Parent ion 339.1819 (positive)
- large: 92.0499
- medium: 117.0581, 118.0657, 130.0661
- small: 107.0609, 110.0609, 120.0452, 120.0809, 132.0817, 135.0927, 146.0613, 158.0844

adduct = [M+H]+
candidate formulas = C19H22N4O2 (+1.0 ppm), C16H23FN4O3 (-2.4 ppm), C13H24F2N4O4 (-5.7 ppm), C14H20F2N8 (-9.7 ppm); 39 CHNOPSFCl formulas within 10 ppm
formula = C19H22N4O2
precursor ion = C19H23N4O2+
rdbe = 11
smiles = CCN1C(=O)CC(CNC(=O)c2cccc(C)n2)C1c1cccnc1
instrument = Bruker timsTOF Pro 2
collision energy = 60 eV
ccs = 184.8
